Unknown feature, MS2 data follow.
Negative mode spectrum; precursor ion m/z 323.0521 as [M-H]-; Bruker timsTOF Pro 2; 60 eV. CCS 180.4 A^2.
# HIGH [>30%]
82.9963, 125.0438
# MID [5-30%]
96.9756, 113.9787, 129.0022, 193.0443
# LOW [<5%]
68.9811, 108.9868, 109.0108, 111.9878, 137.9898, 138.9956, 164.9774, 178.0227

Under [M-H]-, neutral M equals 323.0521 + 1.0073 = 324.0594 Da.
Accurate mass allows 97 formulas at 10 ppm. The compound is C14H16N2O3S2 (-2.6 ppm, 8 rings plus double bonds).
Given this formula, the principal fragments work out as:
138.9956 C5H3N2OS-, loss of C9H12O2S
125.0438 C7H9S-, loss of C7H6N2O3S
109.0108 C6H5S-, loss of C8H10N2O3S
82.9963 C4H3S-, loss of C10H12N2O3S
Result: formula C14H16N2O3S2, SMILES COC(=O)Cc1csc(NC(=O)c2sccc2C(C)C)n1
